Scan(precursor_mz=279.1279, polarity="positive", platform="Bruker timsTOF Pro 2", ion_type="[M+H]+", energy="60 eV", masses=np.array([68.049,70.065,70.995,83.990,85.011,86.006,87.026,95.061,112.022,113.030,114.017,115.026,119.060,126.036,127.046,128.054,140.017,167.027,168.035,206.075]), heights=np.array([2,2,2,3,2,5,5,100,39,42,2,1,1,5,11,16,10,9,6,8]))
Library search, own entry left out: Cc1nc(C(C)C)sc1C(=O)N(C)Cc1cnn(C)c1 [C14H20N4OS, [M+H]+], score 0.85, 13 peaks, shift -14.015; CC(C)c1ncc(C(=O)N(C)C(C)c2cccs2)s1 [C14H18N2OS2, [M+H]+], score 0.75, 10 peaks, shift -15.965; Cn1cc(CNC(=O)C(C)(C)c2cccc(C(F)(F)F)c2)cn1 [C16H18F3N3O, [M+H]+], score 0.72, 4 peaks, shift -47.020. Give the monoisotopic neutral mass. 278.1201. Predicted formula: C13H18N4OS. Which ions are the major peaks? 128.054 C6H10NS+; 127.046 C6H9NS+; 113.030 C5H7NS+; 112.022 C5H6NS+; 95.061 C5H7N2+. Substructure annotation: amide; pyrazole; thiazole. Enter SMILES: C(C)(C)c1ncc(C(=O)N(C)Cc2cnn(C)c2)s1. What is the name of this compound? N-methyl-N-[(1-methyl-1H-pyrazol-4-yl)methyl]-2-(propan-2-yl)-1,3-thiazole-5-carboxamide.
